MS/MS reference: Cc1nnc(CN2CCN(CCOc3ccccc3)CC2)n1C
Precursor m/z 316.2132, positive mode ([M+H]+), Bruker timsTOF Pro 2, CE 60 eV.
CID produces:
strong (>30%): 97.0764 [C5H9N2+] 98.0840 [C5H10N2+]
medium (5-30%): 70.0658 [C4H8N+] 77.0390 [C6H5+] 82.0657 [C5H8N+] 83.0620 [C4H7N2+] 84.0810 [C5H10N+] 91.0546 [C7H7+] 93.0700 [C7H9+] 103.0546 [C8H7+] 105.0701 [C8H9+] 111.0922 [C6H11N2+] 121.0653 [C8H9O+] 125.1078 [C7H13N2+]
weak (<5%): 133.0650 [C9H9O+] 176.1083 [C11H14NO+]
